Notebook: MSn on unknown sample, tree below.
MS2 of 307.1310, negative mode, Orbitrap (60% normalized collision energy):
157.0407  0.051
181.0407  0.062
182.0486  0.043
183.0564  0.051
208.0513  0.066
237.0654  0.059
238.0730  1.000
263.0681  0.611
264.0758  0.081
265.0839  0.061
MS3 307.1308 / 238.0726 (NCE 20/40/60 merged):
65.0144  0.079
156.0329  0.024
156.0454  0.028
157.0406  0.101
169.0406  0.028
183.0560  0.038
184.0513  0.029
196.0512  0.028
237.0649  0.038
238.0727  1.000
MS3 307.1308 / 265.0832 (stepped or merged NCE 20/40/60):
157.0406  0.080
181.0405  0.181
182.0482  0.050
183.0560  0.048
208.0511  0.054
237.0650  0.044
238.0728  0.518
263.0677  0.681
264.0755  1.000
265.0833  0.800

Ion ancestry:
C16H15N6O-, minus C3H6 gives C13H9N6O-
- State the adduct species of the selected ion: [M-H]-
- Formula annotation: C16H16N6O
- Which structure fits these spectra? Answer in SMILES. CC(C)n1nc(-c2cc3cc(O)ccc3[nH]2)c2c(N)ncnc21
